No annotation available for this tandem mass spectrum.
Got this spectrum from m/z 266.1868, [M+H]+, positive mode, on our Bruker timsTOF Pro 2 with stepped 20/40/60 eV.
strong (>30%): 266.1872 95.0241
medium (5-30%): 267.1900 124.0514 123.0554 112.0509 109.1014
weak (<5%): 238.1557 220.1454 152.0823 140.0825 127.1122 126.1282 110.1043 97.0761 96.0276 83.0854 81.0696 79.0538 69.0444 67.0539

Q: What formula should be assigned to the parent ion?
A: C14H24N3O2+
Q: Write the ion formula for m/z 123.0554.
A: C6H7N2O+
Q: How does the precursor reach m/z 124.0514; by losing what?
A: C9H18O
Q: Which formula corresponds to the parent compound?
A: C14H23N3O2
Q: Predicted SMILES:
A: N(CC1CCOC1C(C)C)C(=O)c1ccnn1CC
